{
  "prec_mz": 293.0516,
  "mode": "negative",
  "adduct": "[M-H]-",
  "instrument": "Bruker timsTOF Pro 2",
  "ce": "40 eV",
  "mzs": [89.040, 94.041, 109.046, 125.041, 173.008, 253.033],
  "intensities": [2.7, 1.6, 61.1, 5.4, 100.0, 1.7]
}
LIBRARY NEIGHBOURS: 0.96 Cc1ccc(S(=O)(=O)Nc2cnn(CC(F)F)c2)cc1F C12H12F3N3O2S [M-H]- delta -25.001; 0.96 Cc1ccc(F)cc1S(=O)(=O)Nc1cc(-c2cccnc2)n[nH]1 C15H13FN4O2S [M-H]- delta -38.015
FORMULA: C12H11FN4O2S
FRAGMENTS: 173.008 C7H6FO2S-, 109.046 C7H6F-
SMILES: C(#N)Cn1cc(NS(=O)(=O)c2cc(C)cc(F)c2)cn1
